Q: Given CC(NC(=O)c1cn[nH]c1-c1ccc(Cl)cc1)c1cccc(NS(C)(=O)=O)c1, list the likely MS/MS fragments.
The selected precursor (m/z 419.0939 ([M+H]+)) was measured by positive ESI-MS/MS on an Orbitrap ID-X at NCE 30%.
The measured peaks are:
peaks = {
    198.0582: 1.00,
    222.0429: 0.67,
    205.0164: 0.30,
    119.0729: 0.14,
    118.0651: 0.06,
    341.1281: 0.04,
    179.0371: 0.02
}
